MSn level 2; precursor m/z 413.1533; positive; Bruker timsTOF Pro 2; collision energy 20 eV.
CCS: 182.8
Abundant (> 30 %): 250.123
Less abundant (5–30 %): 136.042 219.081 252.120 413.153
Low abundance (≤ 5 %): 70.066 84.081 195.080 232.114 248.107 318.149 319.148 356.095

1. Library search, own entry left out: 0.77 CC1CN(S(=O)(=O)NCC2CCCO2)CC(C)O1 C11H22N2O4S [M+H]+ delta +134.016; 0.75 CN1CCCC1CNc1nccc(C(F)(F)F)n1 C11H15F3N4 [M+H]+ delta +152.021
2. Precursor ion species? [M+H]+
3. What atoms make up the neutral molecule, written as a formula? C14H28N4O6S2
4. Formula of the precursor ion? C14H29N4O6S2+
5. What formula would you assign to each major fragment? 318.149 C13H24N3O4S+; 250.123 C9H20N3O3S+; 248.107 C9H18N3O3S+; 219.081 C8H15N2O3S+; 136.042 C4H10NO2S+
6. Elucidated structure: CC(NS(C)(=O)=O)C(=O)NC1CC(N(C)C(=O)C(C)(C)NS(C)(=O)=O)C1
